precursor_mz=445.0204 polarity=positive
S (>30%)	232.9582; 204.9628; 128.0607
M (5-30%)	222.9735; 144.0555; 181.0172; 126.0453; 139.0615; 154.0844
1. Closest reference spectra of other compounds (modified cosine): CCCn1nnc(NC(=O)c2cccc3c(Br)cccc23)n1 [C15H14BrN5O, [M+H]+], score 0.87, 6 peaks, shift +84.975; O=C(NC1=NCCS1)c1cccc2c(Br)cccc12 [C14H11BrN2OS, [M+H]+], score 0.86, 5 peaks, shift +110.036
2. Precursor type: [M+H]+
3. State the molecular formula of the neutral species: C20H17BrN2O3S
4. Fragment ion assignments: 139.0615 C7H9NO2+, 128.0607 C10H8+
5. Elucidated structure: COc1ccc(NC(=S)NC(=O)c2cccc3c(Br)cccc23)c(OC)c1
6. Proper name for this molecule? 5-bromo-N-[(2,4-dimethoxyphenyl)carbamothioyl]naphthalene-1-carboxamide
7. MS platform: Orbitrap ID-X
8. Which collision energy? 60% (normalized)
